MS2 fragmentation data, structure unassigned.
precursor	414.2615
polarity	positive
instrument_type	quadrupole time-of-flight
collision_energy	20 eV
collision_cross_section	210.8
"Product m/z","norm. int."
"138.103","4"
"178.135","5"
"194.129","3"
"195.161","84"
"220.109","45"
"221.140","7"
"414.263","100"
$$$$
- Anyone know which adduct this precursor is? [M+H]+
- Provide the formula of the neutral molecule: C21H31N7O2
- Write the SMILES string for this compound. CCC(NC(=O)Nc1ccc(N2CCOCC2)nc1C)c1nnc2n1CCCCC2
